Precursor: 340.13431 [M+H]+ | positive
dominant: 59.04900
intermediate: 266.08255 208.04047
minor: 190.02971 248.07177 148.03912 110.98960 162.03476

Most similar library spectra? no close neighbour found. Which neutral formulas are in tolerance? C20H18FNO3 (-0.1 ppm), C13H18FN7OS (-2.1 ppm), C14H24Cl2FN3O (-3.0 ppm); 29 CHNOPSFCl formulas within 5 ppm. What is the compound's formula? C20H18FNO3. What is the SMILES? COCCn1cc(C(=O)c2ccc(C)cc2)c(=O)c2cc(F)ccc21. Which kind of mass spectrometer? Orbitrap ID-X. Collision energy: 60% (normalized).
